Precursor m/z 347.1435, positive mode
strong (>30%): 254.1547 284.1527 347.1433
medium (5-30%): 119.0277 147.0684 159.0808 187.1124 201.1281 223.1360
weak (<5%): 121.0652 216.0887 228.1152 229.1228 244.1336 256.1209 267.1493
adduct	[M+H]+
formula	C18H22N2O3S
fragments	284.1527 C17H20N2O2+, 201.1281 C14H17O+, 187.1124 C13H15O+, 159.0808 C11H11O+, 147.0684 C9H9NO+
smiles	CS(=O)Cc1noc(C2(c3ccc(OC)cc3)CC3(CCC3)C2)n1
instrument	Bruker timsTOF Pro 2
collision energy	20 eV
ccs	181.6
